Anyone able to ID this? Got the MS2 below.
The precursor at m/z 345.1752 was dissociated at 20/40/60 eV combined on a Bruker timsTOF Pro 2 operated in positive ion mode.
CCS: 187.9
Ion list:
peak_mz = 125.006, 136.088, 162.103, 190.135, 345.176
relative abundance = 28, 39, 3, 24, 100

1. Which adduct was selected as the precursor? [M+H]+
2. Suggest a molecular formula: C18H24N4OS
3. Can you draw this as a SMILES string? Cc1cc(N2CCC(N(C)C(=O)c3sccc3C)CC2)nc(C)n1
4. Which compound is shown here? N-[1-(2,6-dimethylpyrimidin-4-yl)piperidin-4-yl]-N,3-dimethylthiophene-2-carboxamide
